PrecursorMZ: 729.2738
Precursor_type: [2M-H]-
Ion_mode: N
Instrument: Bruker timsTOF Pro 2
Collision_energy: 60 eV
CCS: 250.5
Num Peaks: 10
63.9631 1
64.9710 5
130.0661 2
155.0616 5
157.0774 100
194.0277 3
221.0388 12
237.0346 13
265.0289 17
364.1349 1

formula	C17H23N3O4S
fragments	265.0289 C11H9N2O4S-; 221.0388 C10H9N2O2S-; 157.0774 C10H9N2-; 155.0616 C10H7N2-; 64.9710 HO2S-
smiles	CC1CCN(S(=O)(=O)NC(Cc2c[nH]c3ccccc23)C(=O)O)CC1
